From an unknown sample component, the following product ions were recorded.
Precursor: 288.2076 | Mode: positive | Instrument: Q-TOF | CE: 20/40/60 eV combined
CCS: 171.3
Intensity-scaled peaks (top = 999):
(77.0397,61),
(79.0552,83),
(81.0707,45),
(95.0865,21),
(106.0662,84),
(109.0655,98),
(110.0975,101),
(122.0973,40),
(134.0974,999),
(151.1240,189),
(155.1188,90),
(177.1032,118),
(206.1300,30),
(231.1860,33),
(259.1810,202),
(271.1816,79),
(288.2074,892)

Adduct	[M+H]+
Formula	C17H25N3O
Smiles	Cc1cnc(CCNC(=O)C2NCC23CCCC3)c(C)c1
